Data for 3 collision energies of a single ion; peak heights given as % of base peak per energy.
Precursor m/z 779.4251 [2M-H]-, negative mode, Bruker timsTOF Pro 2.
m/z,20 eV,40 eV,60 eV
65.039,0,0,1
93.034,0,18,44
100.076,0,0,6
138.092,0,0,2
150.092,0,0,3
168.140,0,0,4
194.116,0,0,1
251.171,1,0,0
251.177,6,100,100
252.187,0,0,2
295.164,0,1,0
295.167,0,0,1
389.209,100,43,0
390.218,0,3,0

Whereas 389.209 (C21H29N2O5-) is the most intense fragment under gentle conditions, 251.177 (C14H23N2O2-) prevails under harsh ones.
Q: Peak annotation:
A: 389.209 C21H29N2O5-, 251.177 C14H23N2O2-, 93.034 C6H5O-
Q: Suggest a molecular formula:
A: C21H30N2O5
Q: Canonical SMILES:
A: CC(C)(C)C(=O)N1CCC(C(=O)NC(C)(COc2ccccc2)C(=O)O)CC1
